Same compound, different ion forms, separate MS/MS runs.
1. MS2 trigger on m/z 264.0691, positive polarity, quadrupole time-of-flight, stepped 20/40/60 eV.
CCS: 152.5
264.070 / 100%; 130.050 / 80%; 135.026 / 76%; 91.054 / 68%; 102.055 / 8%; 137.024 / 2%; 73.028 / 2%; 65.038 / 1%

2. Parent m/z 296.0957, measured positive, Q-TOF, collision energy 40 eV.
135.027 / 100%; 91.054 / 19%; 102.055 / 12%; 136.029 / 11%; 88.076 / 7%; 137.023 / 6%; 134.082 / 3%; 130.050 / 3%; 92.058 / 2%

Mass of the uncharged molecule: 295.0880 from 264.0691 as [M+H-CH3OH]+; 295.0884 from 296.0957 as [M+H]+.
Formula	C14H17NO4S
Fragments	from the [M+H]+ precursor, 137.023 C7H5O3+; 135.027 C8H7S+; 102.055 C4H8NO2+; 91.054 C7H7+; 88.076 C4H10NO+
Smiles	C(=O)(C1CSc2ccccc21)N(CCOC)CC(=O)O
